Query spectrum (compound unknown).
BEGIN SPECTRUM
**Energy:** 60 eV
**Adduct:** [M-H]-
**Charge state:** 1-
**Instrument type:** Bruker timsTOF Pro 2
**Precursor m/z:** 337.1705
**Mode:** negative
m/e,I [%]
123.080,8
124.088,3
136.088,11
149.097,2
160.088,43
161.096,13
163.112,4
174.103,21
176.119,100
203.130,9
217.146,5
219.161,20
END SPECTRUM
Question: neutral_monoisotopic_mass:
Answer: 338.1776
Question: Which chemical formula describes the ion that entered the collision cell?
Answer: C16H25N4O2S-
Question: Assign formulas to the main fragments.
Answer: 219.161 C12H19N4-; 176.119 C10H14N3-; 174.103 C10H12N3-; 160.088 C9H10N3-; 136.088 C7H10N3-
Question: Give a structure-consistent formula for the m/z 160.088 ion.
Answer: C9H10N3-
Question: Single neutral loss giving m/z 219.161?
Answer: C4H6O2S
Question: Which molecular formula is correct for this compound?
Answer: C16H26N4O2S
Question: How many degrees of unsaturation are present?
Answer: 6
Question: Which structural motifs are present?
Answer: sulfonamide, pyrrolidine
Question: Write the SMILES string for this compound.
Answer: C=CCCS(=O)(=O)N1CC(c2nc(C(C)C)n[nH]2)C(C2CC2)C1
